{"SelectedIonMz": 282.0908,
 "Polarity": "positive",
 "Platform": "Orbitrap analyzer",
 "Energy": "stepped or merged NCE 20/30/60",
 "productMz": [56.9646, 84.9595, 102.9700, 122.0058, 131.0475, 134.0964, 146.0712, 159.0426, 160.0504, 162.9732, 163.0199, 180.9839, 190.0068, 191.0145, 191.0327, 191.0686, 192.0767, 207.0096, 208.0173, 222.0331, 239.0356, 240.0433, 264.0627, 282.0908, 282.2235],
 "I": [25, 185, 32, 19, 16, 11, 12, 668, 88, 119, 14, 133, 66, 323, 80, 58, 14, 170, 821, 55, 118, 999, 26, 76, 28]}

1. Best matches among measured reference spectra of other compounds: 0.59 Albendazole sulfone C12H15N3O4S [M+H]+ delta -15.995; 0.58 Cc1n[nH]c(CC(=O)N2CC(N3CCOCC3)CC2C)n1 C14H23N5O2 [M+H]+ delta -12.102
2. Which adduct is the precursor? [M+H]+
3. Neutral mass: 281.0834
4. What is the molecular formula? C12H15N3O3S
5. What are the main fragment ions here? 240.0433 C9H10N3O3S+, 239.0356 C9H9N3O3S+, 208.0173 C8H6N3O2S+, 207.0096 C8H5N3O2S+, 191.0145 C8H5N3OS+, 190.0068 C8H4N3OS+, 160.0504 C8H6N3O+, 159.0426 C8H5N3O+
6. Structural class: Benzimidazoles
7. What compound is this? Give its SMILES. C(=O)(Nc1nc2ccc([S+]([O-])CCC)cc2[nH]1)OC
8. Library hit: Ricobendazole
9. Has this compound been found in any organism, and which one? Penicillium solitum
